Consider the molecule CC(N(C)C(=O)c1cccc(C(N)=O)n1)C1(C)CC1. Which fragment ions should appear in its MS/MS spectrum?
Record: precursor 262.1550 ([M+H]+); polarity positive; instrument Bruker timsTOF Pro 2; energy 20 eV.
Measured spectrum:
peaks = {158.1662: 4, 162.0685: 35, 163.0489: 83, 180.0770: 100}
